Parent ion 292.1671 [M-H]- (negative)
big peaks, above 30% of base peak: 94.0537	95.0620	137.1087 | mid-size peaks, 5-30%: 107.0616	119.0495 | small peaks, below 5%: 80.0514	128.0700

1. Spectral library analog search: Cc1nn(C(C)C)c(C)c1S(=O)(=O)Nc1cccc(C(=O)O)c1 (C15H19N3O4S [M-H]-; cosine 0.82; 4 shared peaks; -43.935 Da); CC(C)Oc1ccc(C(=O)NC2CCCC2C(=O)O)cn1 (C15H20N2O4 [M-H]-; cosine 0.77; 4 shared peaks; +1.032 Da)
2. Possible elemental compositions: C15H23N3O3 (+1.5 ppm), C13H25F2N3S (+2.2 ppm), C10H24ClN7O (+4.4 ppm), C8H20FN9O2 (+6.7 ppm), C15H26ClF2N (+7.5 ppm); 13 CHNOPSFCl formulas within 10 ppm
3. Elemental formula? C15H23N3O3
4. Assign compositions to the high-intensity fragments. 137.1087 C8H13N2-, 107.0616 C6H7N2-, 95.0620 C5H7N2-, 94.0537 C5H6N2-
5. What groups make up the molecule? carboxylic acid, amide, piperidine, pyrazole
6. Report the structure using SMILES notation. CCCn1nc(C)c(C(=O)N2CCCC(C(=O)O)C2)c1C
7. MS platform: Bruker timsTOF Pro 2
8. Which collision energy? 60 eV
9. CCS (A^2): 172.2
